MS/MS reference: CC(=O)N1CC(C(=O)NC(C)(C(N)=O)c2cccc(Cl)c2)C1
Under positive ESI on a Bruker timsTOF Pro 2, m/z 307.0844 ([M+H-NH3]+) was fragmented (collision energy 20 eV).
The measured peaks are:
126.056 5 C6H8NO2+
154.042 100 C8H9ClN+
208.051 13
220.052 16
238.063 7
279.082 5
279.094 25 C14H16ClN2O2+
281.086 21
